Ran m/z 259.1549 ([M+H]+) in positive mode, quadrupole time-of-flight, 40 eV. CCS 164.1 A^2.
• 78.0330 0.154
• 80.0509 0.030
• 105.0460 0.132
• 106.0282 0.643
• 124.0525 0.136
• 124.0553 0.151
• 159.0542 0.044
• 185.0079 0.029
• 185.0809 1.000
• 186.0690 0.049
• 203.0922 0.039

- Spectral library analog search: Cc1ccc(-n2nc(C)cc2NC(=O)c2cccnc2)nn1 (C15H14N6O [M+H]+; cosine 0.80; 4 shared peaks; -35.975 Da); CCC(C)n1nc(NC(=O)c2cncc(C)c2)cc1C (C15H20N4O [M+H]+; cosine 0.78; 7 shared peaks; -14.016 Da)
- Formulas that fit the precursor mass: C14H18N4O (-1.7 ppm), C13H22O5 (+3.5 ppm), C12H23N2O2P (-8.1 ppm); 10 CHNOPSFCl formulas within 10 ppm
- Predicted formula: C14H18N4O
- To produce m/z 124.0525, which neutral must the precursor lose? C9H13N
- Double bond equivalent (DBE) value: 8
- Structure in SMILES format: Cc1cc(NC(=O)c2cccnc2)n(C(C)(C)C)n1
